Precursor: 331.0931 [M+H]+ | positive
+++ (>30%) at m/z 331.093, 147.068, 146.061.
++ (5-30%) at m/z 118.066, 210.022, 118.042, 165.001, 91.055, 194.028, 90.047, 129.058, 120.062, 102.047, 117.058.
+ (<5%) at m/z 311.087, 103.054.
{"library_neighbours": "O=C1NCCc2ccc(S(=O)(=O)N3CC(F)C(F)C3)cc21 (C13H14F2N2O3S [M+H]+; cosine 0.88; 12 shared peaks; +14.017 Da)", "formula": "C14H16F2N2O3S", "rdbe": "7", "smiles": "O=C1NCCc2ccc(S(=O)(=O)N(CC(F)F)C3CC3)cc21", "instrument": "Bruker timsTOF Pro 2", "collision_energy": "stepped 20/40/60 eV", "ccs": "170.4"}
